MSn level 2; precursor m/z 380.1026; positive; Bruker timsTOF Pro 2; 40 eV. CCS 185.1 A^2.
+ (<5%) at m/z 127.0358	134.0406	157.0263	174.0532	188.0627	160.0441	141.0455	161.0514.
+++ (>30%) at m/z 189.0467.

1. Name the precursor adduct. [M+H]+
2. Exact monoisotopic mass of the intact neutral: 379.0944
3. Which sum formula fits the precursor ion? C18H14F4N3O2+
4. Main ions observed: 127.0358 C7H5F2+
5. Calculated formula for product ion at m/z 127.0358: C7H5F2+
6. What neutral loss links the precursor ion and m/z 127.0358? C11H9F2N3O2
7. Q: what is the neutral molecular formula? C18H13F4N3O2
8. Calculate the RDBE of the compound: 12
9. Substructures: amide, alcohol, benzene ring, pyrazole, aryl fluoride
10. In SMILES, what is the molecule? O=C(NC(CO)c1cc(F)c(F)c(F)c1)c1ccn(-c2ccccc2F)n1
11. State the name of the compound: 1-(2-fluorophenyl)-N-[2-hydroxy-1-(3,4,5-trifluorophenyl)ethyl]-1H-pyrazole-3-carboxamide
